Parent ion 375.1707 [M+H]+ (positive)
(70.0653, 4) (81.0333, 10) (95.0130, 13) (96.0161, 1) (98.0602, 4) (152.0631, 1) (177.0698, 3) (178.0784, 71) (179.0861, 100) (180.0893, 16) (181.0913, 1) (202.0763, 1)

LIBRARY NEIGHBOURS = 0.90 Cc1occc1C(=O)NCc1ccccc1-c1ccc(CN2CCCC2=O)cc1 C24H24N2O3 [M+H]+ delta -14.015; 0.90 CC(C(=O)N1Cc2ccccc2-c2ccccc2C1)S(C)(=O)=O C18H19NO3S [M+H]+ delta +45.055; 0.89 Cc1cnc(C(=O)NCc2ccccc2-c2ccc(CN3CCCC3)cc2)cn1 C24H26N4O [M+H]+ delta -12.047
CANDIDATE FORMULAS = C23H22N2O3 (+1.0 ppm), C15H26N4O5S (+2.8 ppm), C18H23ClN6O (+3.3 ppm), C19H28ClFO4 (-6.9 ppm), C15H31FO5S2 (+10.0 ppm); 93 CHNOPSFCl formulas within 10 ppm
FORMULA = C23H22N2O3
SMILES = O=C(NCc1ccccc1-c1ccc(CN2CCCC2=O)cc1)c1ccoc1
INSTRUMENT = Bruker timsTOF Pro 2
COLLISION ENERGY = 60 eV
CCS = 183.3
